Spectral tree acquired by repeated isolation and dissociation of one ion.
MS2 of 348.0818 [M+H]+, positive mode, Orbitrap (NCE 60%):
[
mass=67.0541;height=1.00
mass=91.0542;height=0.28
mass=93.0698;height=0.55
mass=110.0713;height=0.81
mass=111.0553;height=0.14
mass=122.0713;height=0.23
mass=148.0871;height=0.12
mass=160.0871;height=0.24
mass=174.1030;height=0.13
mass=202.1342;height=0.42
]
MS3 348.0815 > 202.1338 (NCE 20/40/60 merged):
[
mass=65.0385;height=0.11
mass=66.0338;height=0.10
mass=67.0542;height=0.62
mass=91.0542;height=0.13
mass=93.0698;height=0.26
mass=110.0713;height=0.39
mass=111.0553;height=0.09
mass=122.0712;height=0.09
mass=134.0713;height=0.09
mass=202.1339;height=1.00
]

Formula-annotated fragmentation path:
C15H19BrN5+ -(C3H3BrN2)-> C12H16N3+
FORMULA	C15H18BrN5
SMILES	Cc1cncc(N2C3CCC2CC(n2cc(Br)cn2)C3)n1
